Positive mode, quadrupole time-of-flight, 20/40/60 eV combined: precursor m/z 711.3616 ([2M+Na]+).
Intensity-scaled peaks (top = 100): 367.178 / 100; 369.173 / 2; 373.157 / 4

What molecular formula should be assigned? C18H24N4O3
Precursor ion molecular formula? C36H48N8NaO6+
